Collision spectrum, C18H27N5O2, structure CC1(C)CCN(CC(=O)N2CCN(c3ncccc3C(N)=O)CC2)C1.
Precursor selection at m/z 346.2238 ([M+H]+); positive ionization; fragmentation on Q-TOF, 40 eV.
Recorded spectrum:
small peaks (<5%):
235.1239 138.0921 110.0970
mid-size peaks (5-30%):
148.0760 120.0812
big peaks (>30%):
112.1124
CCS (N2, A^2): 180.4
